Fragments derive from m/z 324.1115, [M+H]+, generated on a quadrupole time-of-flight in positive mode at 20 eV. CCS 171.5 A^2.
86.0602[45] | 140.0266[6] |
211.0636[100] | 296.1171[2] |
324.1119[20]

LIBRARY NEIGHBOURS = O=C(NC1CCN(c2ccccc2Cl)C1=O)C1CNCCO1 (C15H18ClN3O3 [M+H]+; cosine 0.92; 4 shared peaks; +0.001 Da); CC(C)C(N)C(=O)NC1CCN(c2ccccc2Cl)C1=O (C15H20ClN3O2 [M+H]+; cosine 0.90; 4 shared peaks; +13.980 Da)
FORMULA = C15H18ClN3O3
PRECURSOR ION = C15H19ClN3O3+
FRAGMENTS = 211.0636 C10H12ClN2O+, 140.0266 C7H7ClN+, 86.0602 C4H8NO+
NAME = N-[1-(2-chlorophenyl)-2-oxopyrrolidin-3-yl]morpholine-3-carboxamide
SMILES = O=C(NC1CCN(c2ccccc2Cl)C1=O)C1COCCN1
